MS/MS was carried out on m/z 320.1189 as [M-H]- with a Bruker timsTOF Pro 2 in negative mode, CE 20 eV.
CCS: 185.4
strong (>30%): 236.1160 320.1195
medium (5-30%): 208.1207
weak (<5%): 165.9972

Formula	C14H19N5O2S
Fragments	236.1160 C10H14N5O2-; 208.1207 C9H14N5O-; 165.9972 C7H4NO2S-
Smiles	CN(C)CCn1ccc(NC(=O)CNC(=O)c2cccs2)n1
